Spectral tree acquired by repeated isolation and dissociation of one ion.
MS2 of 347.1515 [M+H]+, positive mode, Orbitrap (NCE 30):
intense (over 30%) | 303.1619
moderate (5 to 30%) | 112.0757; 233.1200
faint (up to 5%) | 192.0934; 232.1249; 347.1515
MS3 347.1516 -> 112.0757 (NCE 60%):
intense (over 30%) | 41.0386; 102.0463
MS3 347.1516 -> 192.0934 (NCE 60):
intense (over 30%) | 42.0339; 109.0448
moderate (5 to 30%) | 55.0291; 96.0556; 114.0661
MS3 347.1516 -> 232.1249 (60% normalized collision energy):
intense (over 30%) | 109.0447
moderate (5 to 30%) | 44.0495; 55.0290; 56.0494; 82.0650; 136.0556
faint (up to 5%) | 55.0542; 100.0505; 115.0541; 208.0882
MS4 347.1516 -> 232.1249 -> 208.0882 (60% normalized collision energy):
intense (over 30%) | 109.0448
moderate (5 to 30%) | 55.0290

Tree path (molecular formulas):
C17H20FN4O3+ -(C11H10FN3O2)-> C6H10NO+
C17H20FN4O3+ -(C7H9NO3)-> C10H11FN3+
Question: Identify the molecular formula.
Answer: C17H19FN4O3
Question: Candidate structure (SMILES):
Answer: CC(C)(C(=O)O)C(=O)N1CCn2c(Cc3ccccc3F)nnc2C1
